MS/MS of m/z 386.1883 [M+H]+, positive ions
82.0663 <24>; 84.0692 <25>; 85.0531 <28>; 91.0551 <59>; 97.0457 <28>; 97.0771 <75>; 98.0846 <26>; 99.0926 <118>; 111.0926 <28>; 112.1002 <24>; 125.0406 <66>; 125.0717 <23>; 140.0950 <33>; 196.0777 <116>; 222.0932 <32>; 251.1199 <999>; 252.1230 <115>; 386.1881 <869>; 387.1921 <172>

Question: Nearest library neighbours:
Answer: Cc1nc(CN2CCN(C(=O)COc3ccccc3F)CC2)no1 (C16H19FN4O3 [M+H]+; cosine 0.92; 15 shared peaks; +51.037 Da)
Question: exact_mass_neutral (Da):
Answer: 385.1802
Question: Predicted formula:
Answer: C21H24FN3O3
Question: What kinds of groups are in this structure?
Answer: amide; tertiary amine; benzene ring; piperazine; aryl fluoride
Question: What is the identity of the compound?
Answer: N-benzyl-2-{4-[2-(2-fluorophenoxy)acetyl]piperazin-1-yl}acetamide
Question: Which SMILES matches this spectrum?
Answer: O=C(CN1CCN(C(=O)COc2ccccc2F)CC1)NCc1ccccc1
Question: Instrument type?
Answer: Bruker timsTOF Pro 2
Question: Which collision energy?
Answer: stepped 20/40/60 eV
Question: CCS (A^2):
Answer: 200.4
